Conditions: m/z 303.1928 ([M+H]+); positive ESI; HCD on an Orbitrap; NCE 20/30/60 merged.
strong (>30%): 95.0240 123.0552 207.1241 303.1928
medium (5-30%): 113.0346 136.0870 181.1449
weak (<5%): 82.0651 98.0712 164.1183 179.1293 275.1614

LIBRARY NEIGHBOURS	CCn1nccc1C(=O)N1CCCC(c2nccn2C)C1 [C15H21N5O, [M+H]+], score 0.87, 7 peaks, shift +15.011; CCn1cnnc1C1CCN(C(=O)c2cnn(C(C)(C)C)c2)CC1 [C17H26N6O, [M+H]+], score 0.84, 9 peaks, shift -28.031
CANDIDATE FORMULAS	C15H22N6O (0.0 ppm), C7H24ClFN10 (-0.9 ppm), C15H30N2S2 (+1.6 ppm), C14H26F4O2 (-4.5 ppm); 9 CHNOPSFCl formulas within 5 ppm
FORMULA	C15H22N6O
GROUPS	amide; piperidine; pyrazole
NAME	1-(1-ETHYL-1H-PYRAZOLE-5-CARBONYL)-4-(4-ETHYL-4H-1,2,4-TRIAZOL-3-YL)PIPERIDINE
SMILES	CCn1cnnc1C1CCN(C(=O)c2ccnn2CC)CC1
